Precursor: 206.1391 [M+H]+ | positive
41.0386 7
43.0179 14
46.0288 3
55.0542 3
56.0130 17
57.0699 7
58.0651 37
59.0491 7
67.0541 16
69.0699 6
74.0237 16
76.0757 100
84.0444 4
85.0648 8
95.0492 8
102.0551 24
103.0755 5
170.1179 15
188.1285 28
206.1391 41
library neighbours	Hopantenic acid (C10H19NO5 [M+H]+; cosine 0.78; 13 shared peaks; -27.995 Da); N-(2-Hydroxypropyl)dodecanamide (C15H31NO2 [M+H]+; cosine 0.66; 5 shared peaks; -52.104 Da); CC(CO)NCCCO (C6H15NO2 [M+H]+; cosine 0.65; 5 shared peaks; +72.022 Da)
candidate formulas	C9H19NO4 (+2.0 ppm), C10H15N5 (-4.5 ppm)
formula	C9H19NO4
rdbe	1
class	Fatty Acyls / Fatty amides
groups	amide; alcohol
smiles	CC(C)(CO)C(O)C(=O)NCCCO
instrument	Orbitrap ID-X
collision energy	stepped or merged NCE 20/30/60
